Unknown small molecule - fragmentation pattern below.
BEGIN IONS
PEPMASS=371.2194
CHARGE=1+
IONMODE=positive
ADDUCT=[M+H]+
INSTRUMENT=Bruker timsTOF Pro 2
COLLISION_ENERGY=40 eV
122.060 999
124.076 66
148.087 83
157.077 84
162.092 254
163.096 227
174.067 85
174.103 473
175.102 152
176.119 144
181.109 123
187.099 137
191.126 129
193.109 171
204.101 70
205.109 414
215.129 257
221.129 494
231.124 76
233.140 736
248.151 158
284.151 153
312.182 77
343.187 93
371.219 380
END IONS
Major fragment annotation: 233.140 C12H17N4O+; 174.103 C10H12N3+; 122.060 C7H8NO+
Fragment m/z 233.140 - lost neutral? C7H10N2O
Molecular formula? C19H26N6O2
How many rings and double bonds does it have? 10
Enter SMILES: CNC(=O)c1nc(C)c(C)c(N2CCC(NCc3cncc(OC)c3)C2)n1
